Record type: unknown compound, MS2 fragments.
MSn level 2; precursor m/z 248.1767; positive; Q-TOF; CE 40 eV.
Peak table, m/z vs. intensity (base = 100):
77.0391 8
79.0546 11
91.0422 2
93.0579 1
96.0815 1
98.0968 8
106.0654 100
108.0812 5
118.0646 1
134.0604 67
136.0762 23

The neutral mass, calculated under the [M+H]+ assumption, is 248.1767 - 1.0073 = 247.1694 Da.
Even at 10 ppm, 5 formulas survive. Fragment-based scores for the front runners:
C11H22FN3O2 -0.7 ppm, 4%
C12H26NO2P -2.8 ppm, 4%
C14H21N3O +3.9 ppm, 99%
Most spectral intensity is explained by C14H21N3O; it sits at +3.9 ppm with RDBE 6.
Breaking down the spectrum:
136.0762 C8H10NO+, loss of C6H12N2
134.0604 C8H8NO+, loss of C6H14N2
108.0812 C7H10N+, loss of C7H12N2O
106.0654 C7H8N+, loss of C7H14N2O
98.0968 C6H12N+, loss of C8H10N2O
79.0546 C6H7+, loss of C8H15N3O
77.0391 C6H5+, loss of C8H17N3O
Product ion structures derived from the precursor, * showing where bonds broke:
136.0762 *C(=O)c1ccc(C)nc1C
134.0604 *C(=O)c1ccc(C)nc1C
108.0812 *c1ccc(C)nc1C
106.0654 *c1ccc(C)nc1C
Answer: C14H21N3O, Cc1ccc(C(=O)N2CCC(CN)CC2)c(C)n1
